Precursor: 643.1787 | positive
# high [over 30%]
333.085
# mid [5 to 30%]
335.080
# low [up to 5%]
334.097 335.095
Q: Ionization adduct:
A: [2M+Na]+
Q: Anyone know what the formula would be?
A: C15H16F2N2OS
Q: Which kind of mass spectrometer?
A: Bruker timsTOF Pro 2
Q: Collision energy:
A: 20/40/60 eV combined
Q: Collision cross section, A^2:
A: 241.0
